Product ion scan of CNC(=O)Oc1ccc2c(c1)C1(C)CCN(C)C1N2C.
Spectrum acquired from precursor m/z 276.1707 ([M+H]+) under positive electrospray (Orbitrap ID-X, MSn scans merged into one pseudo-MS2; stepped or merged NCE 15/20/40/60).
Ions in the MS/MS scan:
dominant [30-100%]: 147.0677 [C9H9NO+], 162.0912 [C10H12NO+], 219.1126 [C12H15N2O2+] | intermediate [5-30%]: 91.0541, 118.0650, 146.0599 [C9H8NO+], 161.0833 [C10H11NO+], 176.1069 [C11H14NO+]
